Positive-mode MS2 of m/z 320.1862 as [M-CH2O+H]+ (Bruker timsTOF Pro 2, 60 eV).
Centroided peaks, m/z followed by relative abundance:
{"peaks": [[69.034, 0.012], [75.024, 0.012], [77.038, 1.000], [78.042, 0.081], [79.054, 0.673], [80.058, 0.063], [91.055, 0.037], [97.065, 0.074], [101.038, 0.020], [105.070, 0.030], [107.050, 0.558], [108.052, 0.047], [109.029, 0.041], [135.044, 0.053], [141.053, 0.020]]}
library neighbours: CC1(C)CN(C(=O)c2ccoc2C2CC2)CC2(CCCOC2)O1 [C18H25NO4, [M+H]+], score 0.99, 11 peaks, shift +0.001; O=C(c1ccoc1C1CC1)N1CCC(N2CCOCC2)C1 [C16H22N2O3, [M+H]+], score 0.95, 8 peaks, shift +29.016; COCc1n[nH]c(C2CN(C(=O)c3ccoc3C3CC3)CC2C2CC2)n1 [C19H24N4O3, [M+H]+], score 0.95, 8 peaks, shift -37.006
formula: C20H23N5O
groups: amide, benzene ring, pyrimidine
smiles: n1c(CC(=O)NCC2(c3cccc(C)c3)CCCC2)nc2ncccn12
